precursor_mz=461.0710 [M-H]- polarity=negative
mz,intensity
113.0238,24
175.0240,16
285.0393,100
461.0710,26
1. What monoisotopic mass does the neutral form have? 462.0798
2. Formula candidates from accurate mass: C11H19Cl2F2N10O2P (+1.6 ppm), C13H19F5O12 (-3.0 ppm), C21H18O12 (-3.4 ppm), C15H24FO11PS (+4.7 ppm), C31H11FN2O2 (-4.7 ppm); 213 CHNOPSFCl formulas within 5 ppm
3. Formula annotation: C21H18O12
4. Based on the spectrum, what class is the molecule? Flavonoid glycosides
5. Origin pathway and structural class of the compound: Shikimates and Phenylpropanoids > Flavonoids
6. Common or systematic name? Scutellarin
7. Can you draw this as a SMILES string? O=C(O)C1OC(Oc2cc3oc(-c4ccc(O)cc4)cc(=O)c3c(O)c2O)C(O)C(O)C1O
8. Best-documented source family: Lamiaceae
9. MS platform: Orbitrap ID-X
10. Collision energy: 15% (normalized)
